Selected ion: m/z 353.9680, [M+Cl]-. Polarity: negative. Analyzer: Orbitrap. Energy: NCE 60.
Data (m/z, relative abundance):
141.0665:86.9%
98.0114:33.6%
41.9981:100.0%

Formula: C10H14BrN3O2S
Smiles: CC(C)C(NC(=O)Nc1cscc1Br)C(N)=O
